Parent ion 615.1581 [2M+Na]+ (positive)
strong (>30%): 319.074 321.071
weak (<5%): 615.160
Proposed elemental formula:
C13H14ClFN4O
Instrument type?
Bruker timsTOF Pro 2
Energy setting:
20/40/60 eV combined
CCS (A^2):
236.3
